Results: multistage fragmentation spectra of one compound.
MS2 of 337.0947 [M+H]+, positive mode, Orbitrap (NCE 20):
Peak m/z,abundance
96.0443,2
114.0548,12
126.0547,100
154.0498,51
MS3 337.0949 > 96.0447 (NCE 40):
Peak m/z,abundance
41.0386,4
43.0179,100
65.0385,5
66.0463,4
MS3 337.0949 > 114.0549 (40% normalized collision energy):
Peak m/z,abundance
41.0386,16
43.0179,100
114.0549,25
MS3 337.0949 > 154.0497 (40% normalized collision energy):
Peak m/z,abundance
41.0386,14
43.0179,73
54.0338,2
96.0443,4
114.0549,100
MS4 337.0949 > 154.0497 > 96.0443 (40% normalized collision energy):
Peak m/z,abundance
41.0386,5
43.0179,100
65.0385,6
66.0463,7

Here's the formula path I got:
C16H18ClN2O4+ -(C11H12ClNO3)-> C5H6NO+
C16H18ClN2O4+ -(C11H10ClNO2)-> C5H8NO2+
C16H18ClN2O4+ -(C9H10ClNO)-> C7H8NO3+ -(C2H2O2)-> C5H6NO+
{"formula": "C16H17ClN2O4", "smiles": "Cc1cc(COCC(=O)N2CC(C)Oc3ccc(Cl)cc32)no1"}
